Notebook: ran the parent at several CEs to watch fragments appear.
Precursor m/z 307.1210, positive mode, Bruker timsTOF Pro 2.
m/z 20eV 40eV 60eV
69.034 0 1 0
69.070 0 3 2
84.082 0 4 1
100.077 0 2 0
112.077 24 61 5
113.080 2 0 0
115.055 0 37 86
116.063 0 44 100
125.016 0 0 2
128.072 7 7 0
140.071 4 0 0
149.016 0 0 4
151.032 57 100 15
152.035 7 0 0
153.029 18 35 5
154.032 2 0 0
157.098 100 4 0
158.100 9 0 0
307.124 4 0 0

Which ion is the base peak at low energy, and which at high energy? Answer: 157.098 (C7H13N2O2+) and 116.063 (C9H8+), respectively.
Which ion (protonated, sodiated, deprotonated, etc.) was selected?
[M+H]+
Product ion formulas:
157.098 C7H13N2O2+, 151.032 C9H8Cl+, 116.063 C9H8+, 115.055 C9H7+, 112.077 C6H10NO+
Top-ranked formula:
C16H19ClN2O2
2D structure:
CC1(C(=O)NC2CCc3c(Cl)cccc32)CCC(=O)NC1
So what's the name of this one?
N-(4-chloro-2,3-dihydro-1H-inden-1-yl)-3-methyl-6-oxopiperidine-3-carboxamide
